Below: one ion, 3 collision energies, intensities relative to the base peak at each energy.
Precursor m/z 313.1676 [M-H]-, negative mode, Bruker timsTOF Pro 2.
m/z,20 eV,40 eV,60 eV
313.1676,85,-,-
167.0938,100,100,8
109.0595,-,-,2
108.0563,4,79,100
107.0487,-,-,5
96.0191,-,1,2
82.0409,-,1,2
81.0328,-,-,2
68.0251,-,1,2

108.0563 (C5H6N3-) becomes the base peak at high energy, while 167.0938 (C7H11N4O-) holds that role at low energy.
Question: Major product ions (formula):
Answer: 167.0938 C7H11N4O-; 108.0563 C5H6N3-
Question: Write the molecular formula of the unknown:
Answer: C17H22N4O2
Question: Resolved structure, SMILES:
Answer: C1CC(CNC(=O)Cc2cc(C)ccc2C)OC1c1ncn[nH]1
